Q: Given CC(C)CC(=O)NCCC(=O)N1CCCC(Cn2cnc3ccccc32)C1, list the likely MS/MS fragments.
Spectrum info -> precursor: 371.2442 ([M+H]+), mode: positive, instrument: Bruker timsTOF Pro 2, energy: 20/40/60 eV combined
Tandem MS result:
m/z:85.0652 ab:4 annotation:C5H9O+ | m/z:98.0968 ab:29 annotation:C6H12N+ | m/z:114.0917 ab:2 annotation:C6H12NO+ | m/z:119.0606 ab:3 annotation:C7H7N2+ | m/z:133.0764 ab:10 annotation:C8H9N2+ | m/z:140.1072 ab:16 annotation:C8H14NO+ | m/z:152.1073 ab:15 annotation:C9H14NO+ | m/z:156.1022 ab:5 annotation:C8H14NO2+ | m/z:216.1498 ab:15 annotation:C13H18N3+ | m/z:240.1496 ab:3 annotation:C15H18N3+ | m/z:258.1604 ab:3 annotation:C15H20N3O+ | m/z:270.1605 ab:9 annotation:C16H20N3O+ | m/z:287.1870 ab:22 annotation:C16H23N4O+ | m/z:371.2447 ab:100 annotation:C21H31N4O2+
